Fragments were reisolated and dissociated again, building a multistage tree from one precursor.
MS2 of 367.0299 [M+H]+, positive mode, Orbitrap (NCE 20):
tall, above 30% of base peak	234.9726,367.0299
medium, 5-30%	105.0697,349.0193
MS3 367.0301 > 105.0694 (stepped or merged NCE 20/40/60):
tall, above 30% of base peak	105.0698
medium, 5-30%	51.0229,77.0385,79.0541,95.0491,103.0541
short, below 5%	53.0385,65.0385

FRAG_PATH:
C15H16IN2O+ -(C7H7IN2O)-> C8H9+
FORMULA: C15H15IN2O
SMILES: Cc1ccccc1CC(=O)Nc1ccc(I)c(C)n1
